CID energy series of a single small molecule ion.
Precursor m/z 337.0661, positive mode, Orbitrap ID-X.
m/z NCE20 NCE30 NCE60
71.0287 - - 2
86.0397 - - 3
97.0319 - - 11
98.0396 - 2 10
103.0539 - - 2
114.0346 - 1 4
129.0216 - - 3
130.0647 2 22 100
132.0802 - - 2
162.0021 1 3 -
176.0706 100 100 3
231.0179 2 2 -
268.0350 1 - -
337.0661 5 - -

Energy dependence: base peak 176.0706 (C10H10NO2+) at low CE -> 130.0647 (C9H8N+) at high CE.
- Which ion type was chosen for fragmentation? [M+H]+
- Proposed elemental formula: C15H13FN2O4S
- Assigned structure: O=C(O)C1Cc2ccccc2CN1S(=O)(=O)c1cncc(F)c1
- Name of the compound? (3S)-2-[(5-fluoropyridin-3-yl)sulfonyl]-1,2,3,4-tetrahydroisoquinoline-3-carboxylic acid
